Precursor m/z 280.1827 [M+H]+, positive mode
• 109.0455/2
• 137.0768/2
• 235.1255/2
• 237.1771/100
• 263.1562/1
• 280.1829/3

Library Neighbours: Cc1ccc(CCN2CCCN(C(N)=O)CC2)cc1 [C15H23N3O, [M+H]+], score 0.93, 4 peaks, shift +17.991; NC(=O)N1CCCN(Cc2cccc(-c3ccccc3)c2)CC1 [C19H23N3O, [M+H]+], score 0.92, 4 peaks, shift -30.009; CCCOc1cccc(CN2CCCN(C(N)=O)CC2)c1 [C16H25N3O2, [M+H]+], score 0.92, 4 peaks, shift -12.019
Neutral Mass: 279.1747
Formula: C15H22FN3O
Precursor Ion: C15H23FN3O+
Fragments: 237.1771 C14H22FN2+
Name: 4-[2-(4-fluorophenyl)propyl]-1,4-diazepane-1-carboxamide
Smiles: CC(CN1CCCN(C(N)=O)CC1)c1ccc(F)cc1
Instrument: Bruker timsTOF Pro 2
Collision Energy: 20 eV
Ccs: 158.9
